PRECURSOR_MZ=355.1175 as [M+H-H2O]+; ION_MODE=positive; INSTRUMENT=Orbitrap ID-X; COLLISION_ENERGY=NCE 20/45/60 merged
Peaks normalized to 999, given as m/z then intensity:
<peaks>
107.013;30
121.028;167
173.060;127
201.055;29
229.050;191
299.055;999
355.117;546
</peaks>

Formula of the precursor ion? C20H19O6+
Formula: C20H20O7
How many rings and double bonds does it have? 11
What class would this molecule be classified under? Flavonoids / Flavones
Please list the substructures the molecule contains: phenol, alcohol, benzene ring
Structure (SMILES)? CC(C)(O)CCc1c(O)cc(O)c2c(=O)c(O)c(-c3ccc(O)cc3)oc12
Chemical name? Noricaritin
